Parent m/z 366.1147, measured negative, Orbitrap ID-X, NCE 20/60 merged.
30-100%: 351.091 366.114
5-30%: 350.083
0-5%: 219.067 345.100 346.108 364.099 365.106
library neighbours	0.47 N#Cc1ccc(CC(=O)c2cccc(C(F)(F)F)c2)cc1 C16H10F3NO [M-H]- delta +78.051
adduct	[M-H]-
formula	C22H14FN5
fragments	351.091 C21H10FN5-, 350.083 C21H9FN5-
rdbe	18
smiles	Cc1[nH]c2ccc(F)cc2c1-c1nc2c3cccnc3c3ncccc3c2[nH]1
